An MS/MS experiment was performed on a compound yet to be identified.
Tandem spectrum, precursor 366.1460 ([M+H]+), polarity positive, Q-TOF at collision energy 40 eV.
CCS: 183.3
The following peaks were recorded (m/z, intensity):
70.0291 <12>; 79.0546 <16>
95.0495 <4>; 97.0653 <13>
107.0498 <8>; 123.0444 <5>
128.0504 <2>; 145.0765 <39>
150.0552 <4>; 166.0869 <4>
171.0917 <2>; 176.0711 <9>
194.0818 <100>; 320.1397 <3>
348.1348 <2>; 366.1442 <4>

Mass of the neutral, [M+H]+ basis: 366.1460 - 1.0073 = 365.1387 Da
The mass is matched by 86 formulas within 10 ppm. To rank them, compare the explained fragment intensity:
C17H20FN3O5 +0.1 ppm, 100%
C13H19N9O2S +1.3 ppm, 100%
C20H19N3O4 +3.2 ppm, 100%
C10H17F2N9O4 +4.3 ppm, 100%
C15H22F3N3O2S +0.7 ppm, 99%
Coverage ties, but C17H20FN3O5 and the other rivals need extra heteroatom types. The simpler C20H19N3O4 is right (+3.2 ppm; RDBE 13).
Assign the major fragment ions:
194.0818 C10H12NO3+, loss of C10H8N2O
176.0711 C10H10NO2+, loss of C10H10N2O2
145.0765 C9H9N2+, loss of C11H11NO4
123.0444 C7H7O2+, loss of C13H13N3O2
107.0498 C7H7O+, loss of C13H13N3O3
97.0653 C6H9O+, loss of C14H11N3O3
95.0495 C6H7O+, loss of C14H13N3O3
79.0546 C6H7+, loss of C14H13N3O4
70.0291 C3H4NO+, loss of C17H16N2O3
The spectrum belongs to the C20H19N3O4 compound CC(C(=O)Nc1ccc2ccccc2n1)N1C(=O)C2C3CCC(O3)C2C1=O.
